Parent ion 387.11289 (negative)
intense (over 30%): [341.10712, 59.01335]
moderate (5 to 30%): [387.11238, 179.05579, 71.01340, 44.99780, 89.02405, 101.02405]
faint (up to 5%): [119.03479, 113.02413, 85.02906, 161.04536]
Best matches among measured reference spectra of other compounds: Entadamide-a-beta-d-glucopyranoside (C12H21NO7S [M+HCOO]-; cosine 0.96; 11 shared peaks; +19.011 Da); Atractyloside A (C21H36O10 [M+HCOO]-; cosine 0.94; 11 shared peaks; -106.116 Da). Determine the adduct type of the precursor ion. [M+HCOO]-. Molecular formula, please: C12H22O11. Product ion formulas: 341.10712 C12H21O11-; 179.05579 C6H11O6-; 59.01335 C2H3O2-. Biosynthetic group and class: Carbohydrates > Saccharides. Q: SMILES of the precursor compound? OC1C(OC2OC(CO)C(O)C(O)C2O)OC(CO)C(O)C1O. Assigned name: trehalose. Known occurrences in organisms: Caenorhabditis elegans, Streptomyces coelicolor, among others. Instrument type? Orbitrap ID-X. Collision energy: NCE 15/20/60 merged.
